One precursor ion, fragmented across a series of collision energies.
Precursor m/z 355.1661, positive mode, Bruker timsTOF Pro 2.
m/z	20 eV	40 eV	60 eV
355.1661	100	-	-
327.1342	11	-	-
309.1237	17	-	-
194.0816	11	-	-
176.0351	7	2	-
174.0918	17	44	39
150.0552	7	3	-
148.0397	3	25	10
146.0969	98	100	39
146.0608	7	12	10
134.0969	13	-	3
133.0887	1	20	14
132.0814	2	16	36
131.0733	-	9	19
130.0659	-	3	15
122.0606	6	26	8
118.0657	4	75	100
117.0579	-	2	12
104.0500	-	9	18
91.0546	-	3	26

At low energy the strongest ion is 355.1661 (C20H23N2O4+), but at high energy 118.0657 (C8H8N+) outgrows it.
{"adduct": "[M+H]+", "fragments": "327.1342 C18H19N2O4+; 309.1237 C18H17N2O3+; 194.0816 C10H12NO3+; 174.0918 C11H12NO+; 148.0397 C8H6NO2+; 146.0969 C10H12N+; 146.0608 C9H8NO+; 134.0969 C9H12N+", "formula": "C20H22N2O4", "smiles": "CCOC(=O)Nc1cccc(OCC(=O)N2CCCc3ccccc32)c1"}
